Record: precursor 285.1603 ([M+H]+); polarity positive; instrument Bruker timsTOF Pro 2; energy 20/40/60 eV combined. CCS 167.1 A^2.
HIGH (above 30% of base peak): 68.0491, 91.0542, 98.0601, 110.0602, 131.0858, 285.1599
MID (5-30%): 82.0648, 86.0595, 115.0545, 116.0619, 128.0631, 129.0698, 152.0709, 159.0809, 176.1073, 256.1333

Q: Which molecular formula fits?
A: C17H20N2O2
Q: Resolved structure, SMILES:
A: Cc1noc(C)c1CNC(=O)C1CC(c2ccccc2)C1
Q: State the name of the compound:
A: N-[(3,5-dimethyl-1,2-oxazol-4-yl)methyl]-3-phenylcyclobutane-1-carboxamide
